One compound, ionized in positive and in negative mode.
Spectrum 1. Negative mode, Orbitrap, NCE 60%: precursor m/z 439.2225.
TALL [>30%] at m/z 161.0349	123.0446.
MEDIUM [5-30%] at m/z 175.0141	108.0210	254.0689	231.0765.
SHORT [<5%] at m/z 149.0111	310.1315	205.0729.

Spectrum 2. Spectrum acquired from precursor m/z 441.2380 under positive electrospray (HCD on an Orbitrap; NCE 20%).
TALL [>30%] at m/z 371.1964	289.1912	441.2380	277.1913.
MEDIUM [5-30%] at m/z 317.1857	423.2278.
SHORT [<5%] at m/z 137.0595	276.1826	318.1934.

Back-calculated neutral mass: 440.2298 from 439.2225 as [M-H]-; 440.2307 from 441.2380 as [M+H]+.
FORMULA: C25H32N2O5
FRAGMENTS: from the [M-H]- precursor, 254.0689 C14H10N2O3-; 231.0765 C12H11N2O3-; 123.0446 C7H7O2-; 108.0210 C6H4O2-
SMILES: C(=O)(COc1cccc(OC)c1)Nc1ccc2c(c1)N(CCC(C)C)C(=O)C(C)(C)CO2
